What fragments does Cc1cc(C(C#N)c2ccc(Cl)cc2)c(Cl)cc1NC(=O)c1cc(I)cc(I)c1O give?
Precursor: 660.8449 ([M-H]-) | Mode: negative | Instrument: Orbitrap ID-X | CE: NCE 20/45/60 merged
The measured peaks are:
mz,intensity,formula
660.8426,35,C22H13Cl2I2N2O2-
344.8265,11,C6H3I2O-
315.0087,6,C16H9Cl2N2O-
279.0322,5,C16H8ClN2O-
216.9150,2,C6H2IO-
126.9044,100,I-
